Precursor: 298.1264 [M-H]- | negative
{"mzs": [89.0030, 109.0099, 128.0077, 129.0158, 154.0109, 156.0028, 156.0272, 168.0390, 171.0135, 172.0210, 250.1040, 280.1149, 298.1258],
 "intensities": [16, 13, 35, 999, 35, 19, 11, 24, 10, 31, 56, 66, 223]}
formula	C15H19F2NO3
precursor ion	C15H18F2NO3-
fragments	280.1149 C15H16F2NO2-, 250.1040 C14H14F2NO-, 172.0210 C7H4F2NO2-, 154.0109 C7H2F2NO-, 129.0158 C6H3F2O-, 128.0077 C6H2F2O-
smiles	c1(F)cc(C(=O)NC2CCCCCC2CO)cc(F)c1O
instrument	Bruker timsTOF Pro 2
collision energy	40 eV
ccs	173.2
